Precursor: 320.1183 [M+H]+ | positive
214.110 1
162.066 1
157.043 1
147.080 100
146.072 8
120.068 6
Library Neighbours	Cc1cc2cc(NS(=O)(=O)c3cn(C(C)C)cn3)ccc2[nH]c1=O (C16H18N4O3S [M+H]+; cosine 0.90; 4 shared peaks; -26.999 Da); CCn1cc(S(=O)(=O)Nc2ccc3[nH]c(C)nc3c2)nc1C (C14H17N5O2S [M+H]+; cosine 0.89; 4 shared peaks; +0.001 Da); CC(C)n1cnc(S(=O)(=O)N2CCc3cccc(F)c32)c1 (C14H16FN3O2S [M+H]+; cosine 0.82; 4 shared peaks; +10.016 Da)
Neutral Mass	319.1103
Formula	C14H17N5O2S
Fragments	146.072 C8H8N3+
Name	N-(2-methyl-1H-1,3-benzodiazol-5-yl)-1-(propan-2-yl)-1H-imidazole-4-sulfonamide
Smiles	S(=O)(=O)(Nc1ccc2[nH]c(C)nc2c1)c1cn(C(C)C)cn1
Instrument	Bruker timsTOF Pro 2
Collision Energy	40 eV
Ccs	183.4
